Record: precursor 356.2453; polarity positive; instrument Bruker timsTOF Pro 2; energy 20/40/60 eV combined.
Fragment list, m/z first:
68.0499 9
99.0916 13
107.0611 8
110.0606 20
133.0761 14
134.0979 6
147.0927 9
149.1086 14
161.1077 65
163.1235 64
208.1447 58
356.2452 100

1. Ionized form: [M+H]+
2. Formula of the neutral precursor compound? C20H29N5O
3. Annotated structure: CCn1cc(C2OCCCC2NCc2ccc(N3CCCC3)nc2)cn1
